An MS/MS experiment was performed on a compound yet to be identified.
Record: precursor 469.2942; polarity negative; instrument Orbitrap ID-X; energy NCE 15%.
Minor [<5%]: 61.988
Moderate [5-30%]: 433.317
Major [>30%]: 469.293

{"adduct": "[M+Cl]-", "formula": "C24H42N4O3", "class": "Organic acids and derivatives > Carboxylic acids and derivatives > Amino acids, peptides, and analogues", "name": "Philanthotoxin-74", "smiles": "CCCC(=O)NC(Cc1ccc(O)cc1)C(=O)NCCCCCCCNCCCCN"}
